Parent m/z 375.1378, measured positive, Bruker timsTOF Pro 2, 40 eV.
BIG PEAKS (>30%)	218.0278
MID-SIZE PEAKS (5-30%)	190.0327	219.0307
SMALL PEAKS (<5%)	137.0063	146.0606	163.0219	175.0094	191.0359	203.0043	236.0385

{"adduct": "[M+H]+", "candidate_formulas": "C19H22N2O4S (+1.3 ppm), C18H24ClFO5 (+2.4 ppm), C16H29ClF2OS2 (-3.0 ppm), C8H19F5N6O5 (-8.5 ppm), C15H32ClO2PS2 (+9.5 ppm); 114 CHNOPSFCl formulas within 10 ppm", "formula": "C19H22N2O4S", "precursor_ion": "C19H23N2O4S+", "fragments": "236.0385 C11H10NO3S+; 218.0278 C11H8NO2S+; 190.0327 C10H8NOS+", "groups": "carboxylic acid; amide; methoxy; benzene ring; piperidine; thiazole", "smiles": "C(=O)(c1csc(-c2ccccc2OC)n1)N1CCCC(CCC(=O)O)C1"}
